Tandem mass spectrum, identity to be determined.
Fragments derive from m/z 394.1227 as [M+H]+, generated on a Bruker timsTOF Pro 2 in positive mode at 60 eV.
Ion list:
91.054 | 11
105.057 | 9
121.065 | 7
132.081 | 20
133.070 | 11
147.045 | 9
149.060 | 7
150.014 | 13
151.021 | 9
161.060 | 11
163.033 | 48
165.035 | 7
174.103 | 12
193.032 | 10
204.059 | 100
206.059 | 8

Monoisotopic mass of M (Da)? 393.1147
Formula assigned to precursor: C21H20N3O3S+
Label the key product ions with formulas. 204.059 C10H10N3S+, 193.032 C10H9O2S+, 174.103 C10H12N3+, 161.060 C10H9O2+, 91.054 C7H7+
Which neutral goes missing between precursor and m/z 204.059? C11H10O3
Which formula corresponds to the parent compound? C21H19N3O3S
Ring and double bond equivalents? 14
What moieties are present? methoxy; thioether; benzene ring
Resolved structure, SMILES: COc1ccc2c(CSc3nnc(C)n3-c3ccc(C)cc3)cc(=O)oc2c1
Best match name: 7-methoxy-4-({[5-methyl-4-(4-methylphenyl)-4H-1,2,4-triazol-3-yl]sulfanyl}methyl)-2H-chromen-2-one
